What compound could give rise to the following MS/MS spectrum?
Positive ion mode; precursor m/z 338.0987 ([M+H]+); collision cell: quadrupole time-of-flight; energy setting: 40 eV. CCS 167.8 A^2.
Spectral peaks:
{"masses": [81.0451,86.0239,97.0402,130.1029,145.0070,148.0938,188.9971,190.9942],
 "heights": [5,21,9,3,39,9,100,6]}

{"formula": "C12H17F2N3O4S", "smiles": "CC1CN(S(=O)(=O)c2cnn(CC(=O)O)c2)CC(C)C1(F)F", "name": "2-{4-[(4,4-difluoro-3,5-dimethylpiperidin-1-yl)sulfonyl]-1H-pyrazol-1-yl}acetic acid"}
